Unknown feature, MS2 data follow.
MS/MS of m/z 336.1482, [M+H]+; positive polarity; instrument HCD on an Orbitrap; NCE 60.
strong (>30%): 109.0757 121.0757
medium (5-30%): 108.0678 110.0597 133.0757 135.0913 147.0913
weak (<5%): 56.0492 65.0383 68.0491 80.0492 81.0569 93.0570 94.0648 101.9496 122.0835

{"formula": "C15H21N5O2S", "smiles": "Cc1ccnc(N2CCN(S(=O)(=O)c3c(C)cnn3C)CC2)c1", "name": "1-[(1,4-dimethyl-1H-pyrazol-5-yl)sulfonyl]-4-(4-methylpyridin-2-yl)piperazine"}
